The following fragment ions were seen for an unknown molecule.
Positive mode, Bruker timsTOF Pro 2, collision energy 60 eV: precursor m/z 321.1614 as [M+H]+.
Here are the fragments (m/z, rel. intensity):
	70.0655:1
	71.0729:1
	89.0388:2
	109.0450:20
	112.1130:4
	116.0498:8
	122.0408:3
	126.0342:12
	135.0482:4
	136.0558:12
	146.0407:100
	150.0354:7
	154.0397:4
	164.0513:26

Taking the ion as [M+H]+, the neutral mass is 321.1614 - 1.0073 = 320.1541 Da.
Of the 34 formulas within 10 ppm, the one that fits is C17H21FN2O3 (+1.6 ppm, RDBE 8).
Breaking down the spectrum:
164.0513 C9H7FNO+, loss of C8H15NO2
146.0407 C9H5FN+, loss of C8H17NO3
136.0558 C8H7FN+, loss of C9H15NO3
126.0342 C9H4N+, loss of C8H18FNO3
109.0450 C7H6F+, loss of C10H16N2O3; fluorobenzyl
For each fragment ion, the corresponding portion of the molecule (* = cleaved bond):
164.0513 *CC1C(=O)Nc2c(F)cccc21
Top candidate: N-cyclopropyl-2-(7-fluoro-2-oxo-2,3-dihydro-1H-indol-3-yl)-N-(2-hydroxy-2-methylpropyl)acetamide, C17H21FN2O3, SMILES OC(C)(C)CN(C(=O)CC1C(=O)Nc2c(F)cccc21)C1CC1
